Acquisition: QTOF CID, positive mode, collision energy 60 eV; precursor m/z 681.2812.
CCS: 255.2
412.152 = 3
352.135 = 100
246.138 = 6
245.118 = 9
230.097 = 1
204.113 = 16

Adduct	[2M+Na]+
Neutral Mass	329.1461
Formula	C16H24FNO3S
Rdbe	5
Smiles	S(=O)(=O)(CC(=O)NC(c1cccc(F)c1)C(C)(C)C)C(C)C
